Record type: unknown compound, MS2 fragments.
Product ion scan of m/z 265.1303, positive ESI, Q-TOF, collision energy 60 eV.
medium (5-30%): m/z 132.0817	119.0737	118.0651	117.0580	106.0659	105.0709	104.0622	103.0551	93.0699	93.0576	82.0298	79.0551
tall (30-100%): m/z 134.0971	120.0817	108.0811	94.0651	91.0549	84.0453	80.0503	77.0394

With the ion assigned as [M+H]+, the free molecule has mass 265.1303 - 1.0073 = 264.1230.
13 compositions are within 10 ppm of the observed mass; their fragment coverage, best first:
C12H16N4O3 +3.0 ppm, 100%
C10H13FN8 -6.4 ppm, 88%
C10H18F2N4S +3.8 ppm, 79%
C12H16F4N2 -7.3 ppm, 77%
Peak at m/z 84.0453: consistent with C4H6NO+ from C12H16N4O3, impossible for C10H13FN8.
The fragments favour C12H16N4O3 (+3.0 ppm; RDBE 7).
Working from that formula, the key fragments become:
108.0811 C7H10N+, loss of C5H7N3O3
91.0549 C7H7+, loss of C5H10N4O3
84.0453 C4H6NO+, loss of C8H11N3O2
80.0503 C5H6N+, loss of C7H11N3O3
77.0394 C6H5+, loss of C6H12N4O3
Answer: C12H16N4O3, Cn1cc(C(=O)N2CCC3(C(=O)O)CCCC23)nn1
